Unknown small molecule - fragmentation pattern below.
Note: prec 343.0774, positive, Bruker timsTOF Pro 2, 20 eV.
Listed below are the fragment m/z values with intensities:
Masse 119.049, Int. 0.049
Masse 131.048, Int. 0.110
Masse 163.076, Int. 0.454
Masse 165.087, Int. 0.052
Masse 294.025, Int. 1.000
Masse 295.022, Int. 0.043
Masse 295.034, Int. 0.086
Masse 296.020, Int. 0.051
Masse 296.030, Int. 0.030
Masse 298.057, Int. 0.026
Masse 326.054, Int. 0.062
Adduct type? [M+NH4]+
Neutral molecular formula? C14H15NO4S2
Structure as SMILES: COC(=O)c1ccc(CCNS(=O)(=O)c2cccs2)cc1
